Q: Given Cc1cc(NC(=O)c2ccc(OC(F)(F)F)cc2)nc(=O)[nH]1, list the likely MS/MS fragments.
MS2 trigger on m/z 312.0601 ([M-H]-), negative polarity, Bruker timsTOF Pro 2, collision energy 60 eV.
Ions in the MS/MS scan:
30-100%: 84.991
5-30%: 117.021,160.027,229.023
0-5%: 65.015,81.046,115.030,143.025,163.031,228.027,253.024,269.055
CCS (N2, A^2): 166.8
